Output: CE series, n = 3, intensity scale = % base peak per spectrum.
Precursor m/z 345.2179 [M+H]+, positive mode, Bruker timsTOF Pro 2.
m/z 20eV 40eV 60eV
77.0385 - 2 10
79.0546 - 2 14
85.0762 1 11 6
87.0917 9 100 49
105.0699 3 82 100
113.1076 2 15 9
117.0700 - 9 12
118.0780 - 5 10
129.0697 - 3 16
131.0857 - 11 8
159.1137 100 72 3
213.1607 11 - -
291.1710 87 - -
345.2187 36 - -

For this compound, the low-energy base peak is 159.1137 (C7H15N2O2+) and the high-energy base peak is 105.0699 (C8H9+).
Question: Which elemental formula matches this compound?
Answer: C20H28N2O3
Question: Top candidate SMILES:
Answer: c1cccc(CC(=O)N2CCN(C(=O)C(C)OCC3CC3)CC2)c1C
Question: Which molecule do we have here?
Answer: 2-(cyclopropylmethoxy)-1-{4-[2-(2-methylphenyl)acetyl]piperazin-1-yl}propan-1-one
